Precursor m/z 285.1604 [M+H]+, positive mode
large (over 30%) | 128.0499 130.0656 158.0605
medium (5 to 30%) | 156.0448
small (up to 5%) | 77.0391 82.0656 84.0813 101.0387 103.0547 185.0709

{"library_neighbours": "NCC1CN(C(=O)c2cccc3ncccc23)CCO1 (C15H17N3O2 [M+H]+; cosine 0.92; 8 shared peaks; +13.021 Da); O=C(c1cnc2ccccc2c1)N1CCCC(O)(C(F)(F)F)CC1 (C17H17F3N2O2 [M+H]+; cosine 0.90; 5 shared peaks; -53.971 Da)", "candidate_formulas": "C10H20N8S (-0.1 ppm), C17H20N2O2 (+2.3 ppm), C14H24ClF3 (+4.4 ppm), C9H24N4O4S (+4.6 ppm), C10H17FN8O (+7.7 ppm); 23 CHNOPSFCl formulas within 10 ppm", "formula": "C17H20N2O2", "fragments": "158.0605 C10H8NO+, 156.0448 C10H6NO+, 130.0656 C9H8N+, 128.0499 C9H6N+", "smiles": "CCOCC1CCN(C(=O)c2cnc3ccccc3c2)C1", "instrument": "Bruker timsTOF Pro 2", "collision_energy": "40 eV", "ccs": "172.0"}
